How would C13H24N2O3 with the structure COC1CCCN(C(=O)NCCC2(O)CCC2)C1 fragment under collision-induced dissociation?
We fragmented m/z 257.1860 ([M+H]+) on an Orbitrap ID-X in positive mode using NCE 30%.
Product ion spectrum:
[142.0861:100] [116.1069:40] [84.0807:30] [160.0967:29] [239.1754:22] [171.1128:15] [70.0650:4] [82.0650:3] [159.1127:3]
